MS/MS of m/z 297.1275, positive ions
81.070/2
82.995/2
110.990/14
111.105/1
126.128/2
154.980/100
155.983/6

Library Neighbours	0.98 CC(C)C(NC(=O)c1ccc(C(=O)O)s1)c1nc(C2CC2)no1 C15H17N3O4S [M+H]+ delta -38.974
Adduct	[M+H]+
Formula	C14H20N2O3S
Fragments	154.980 C6H3O3S+; 110.990 C5H3OS+
Smiles	CN(C)C1CC(NC(=O)c2ccc(C(=O)O)s2)C1(C)C
Instrument	Bruker timsTOF Pro 2
Collision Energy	40 eV
Ccs	172.2
